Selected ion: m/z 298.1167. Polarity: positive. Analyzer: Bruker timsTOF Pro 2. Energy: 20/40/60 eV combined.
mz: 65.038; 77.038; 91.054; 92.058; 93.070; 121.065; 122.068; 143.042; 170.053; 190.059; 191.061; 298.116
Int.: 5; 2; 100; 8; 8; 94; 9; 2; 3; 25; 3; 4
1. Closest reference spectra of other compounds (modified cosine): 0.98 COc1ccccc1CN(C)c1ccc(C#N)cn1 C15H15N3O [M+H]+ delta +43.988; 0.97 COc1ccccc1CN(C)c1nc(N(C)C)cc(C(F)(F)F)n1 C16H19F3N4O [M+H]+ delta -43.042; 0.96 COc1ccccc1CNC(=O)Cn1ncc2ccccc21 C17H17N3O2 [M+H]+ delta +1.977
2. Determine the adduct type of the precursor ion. [M+H]+
3. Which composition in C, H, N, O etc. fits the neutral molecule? C14H14F3N3O
4. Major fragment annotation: 190.059 C7H7F3N3+; 121.065 C8H9O+; 93.070 C7H9+; 91.054 C7H7+; 65.038 C5H5+
5. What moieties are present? methoxy, benzene ring, pyrimidine, trifluoromethyl
6. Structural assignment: COc1ccccc1CNc1nc(C)cc(C(F)(F)F)n1
